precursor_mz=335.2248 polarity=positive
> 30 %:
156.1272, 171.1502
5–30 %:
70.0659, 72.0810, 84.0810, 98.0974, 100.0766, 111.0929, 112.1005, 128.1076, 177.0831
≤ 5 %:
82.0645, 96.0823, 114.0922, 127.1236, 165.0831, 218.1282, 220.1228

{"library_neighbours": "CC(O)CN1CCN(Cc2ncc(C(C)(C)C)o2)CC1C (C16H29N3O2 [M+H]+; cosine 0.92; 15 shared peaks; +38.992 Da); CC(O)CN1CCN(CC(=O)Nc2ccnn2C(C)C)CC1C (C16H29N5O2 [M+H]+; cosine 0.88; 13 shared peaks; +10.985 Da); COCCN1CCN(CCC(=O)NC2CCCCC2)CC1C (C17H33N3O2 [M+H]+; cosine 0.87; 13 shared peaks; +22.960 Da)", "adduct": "[M+H]+", "neutral_mass": "334.2169", "formula": "C18H27FN4O", "smiles": "CCn1c(CN2CCN(CC(C)O)C(C)C2)nc2cc(F)ccc21", "instrument": "Bruker timsTOF Pro 2", "collision_energy": "40 eV", "ccs": "177.6"}
